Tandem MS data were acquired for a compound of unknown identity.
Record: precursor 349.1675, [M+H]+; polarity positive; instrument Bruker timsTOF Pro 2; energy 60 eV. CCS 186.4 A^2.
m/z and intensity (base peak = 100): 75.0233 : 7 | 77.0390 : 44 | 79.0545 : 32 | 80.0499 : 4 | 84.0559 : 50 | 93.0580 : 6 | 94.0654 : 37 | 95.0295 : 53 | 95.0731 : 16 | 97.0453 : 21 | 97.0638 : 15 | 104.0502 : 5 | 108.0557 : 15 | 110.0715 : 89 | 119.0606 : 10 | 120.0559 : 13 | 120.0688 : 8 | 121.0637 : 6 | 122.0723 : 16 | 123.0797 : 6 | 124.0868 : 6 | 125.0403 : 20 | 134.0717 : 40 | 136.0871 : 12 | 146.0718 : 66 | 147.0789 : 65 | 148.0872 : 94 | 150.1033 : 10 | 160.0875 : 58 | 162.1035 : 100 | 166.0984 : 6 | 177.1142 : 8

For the [M+H]+ case the neutral comes to 349.1675 - 1.0073 = 348.1602 Da.
Candidates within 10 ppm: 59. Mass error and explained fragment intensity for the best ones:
C10H21FN10OS -0.7 ppm, 100%
C17H21FN4O3 +1.3 ppm, 100%
C15H23F3N4S +1.9 ppm, 100%
C15H26FN2O4P -3.4 ppm, 100%
C10H18F2N10O2 +5.7 ppm, 100%
Candidates C17H21FN4O3 and C15H23F3N4S share identical fragment coverage; final call C17H21FN4O3 (+1.3 ppm, RDBE 9).
Peak-by-peak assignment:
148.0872 C8H10N3+, loss of C9H12FNO3
146.0718 C8H8N3+, loss of C9H14FNO3
134.0717 C7H8N3+, loss of C10H14FNO3
110.0715 C5H8N3+, loss of C12H14FNO3
95.0295 C6H4F+, loss of C11H18N4O3
84.0559 C3H6N3+, loss of C14H16FNO3
77.0390 C6H5+, loss of C11H17FN4O3; phenyl
Suggested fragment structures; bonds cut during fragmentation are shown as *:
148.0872 *C1CC(c2nncn2C)CC1*
146.0718 *C1CC(c2nncn2C)CC1*
95.0295 *c1ccc(F)cc1
84.0559 *c1nncn1C
The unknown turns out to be 2-(4-fluorophenoxy)-N-{[(1R,2R,4S)-2-hydroxy-4-(4-methyl-4H-1,2,4-triazol-3-yl)cyclopentyl]methyl}acetamide; its formula is C17H21FN4O3 and its SMILES is Cn1cnnc1C1CC(O)C(CNC(=O)COc2ccc(F)cc2)C1.
